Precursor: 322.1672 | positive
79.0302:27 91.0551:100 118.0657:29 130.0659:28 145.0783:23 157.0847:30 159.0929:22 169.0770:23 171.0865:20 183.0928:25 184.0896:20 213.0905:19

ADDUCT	[M+H]+
FORMULA	C18H19N5O
GROUPS	amide, benzene ring, pyrazole
SMILES	CCCc1c(NC(=O)c2cnccn2)cnn1-c1cccc(C)c1
INSTRUMENT	Bruker timsTOF Pro 2
COLLISION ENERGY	60 eV
CCS	180.7
